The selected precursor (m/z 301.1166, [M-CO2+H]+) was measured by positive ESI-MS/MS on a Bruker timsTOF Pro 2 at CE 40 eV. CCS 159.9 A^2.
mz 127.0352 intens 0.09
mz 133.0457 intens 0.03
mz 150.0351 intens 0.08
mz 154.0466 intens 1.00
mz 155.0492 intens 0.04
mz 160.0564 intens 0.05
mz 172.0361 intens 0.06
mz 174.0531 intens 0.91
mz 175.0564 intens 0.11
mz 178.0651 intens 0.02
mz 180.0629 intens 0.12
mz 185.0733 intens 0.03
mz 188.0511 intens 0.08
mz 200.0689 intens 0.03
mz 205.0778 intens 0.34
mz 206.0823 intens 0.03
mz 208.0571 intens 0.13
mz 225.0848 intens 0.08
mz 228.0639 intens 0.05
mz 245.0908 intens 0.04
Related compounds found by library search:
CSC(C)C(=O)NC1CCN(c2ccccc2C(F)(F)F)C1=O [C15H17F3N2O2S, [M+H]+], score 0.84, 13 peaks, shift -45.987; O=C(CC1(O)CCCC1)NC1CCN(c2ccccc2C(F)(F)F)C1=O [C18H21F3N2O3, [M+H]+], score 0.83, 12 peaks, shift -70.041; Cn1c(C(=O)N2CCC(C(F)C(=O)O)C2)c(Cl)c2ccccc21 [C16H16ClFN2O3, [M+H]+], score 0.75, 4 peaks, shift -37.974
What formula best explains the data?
C15H15F3N2O4
Which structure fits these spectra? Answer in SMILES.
CC(C(=O)O)C(=O)NC1CCN(c2ccccc2C(F)(F)F)C1=O
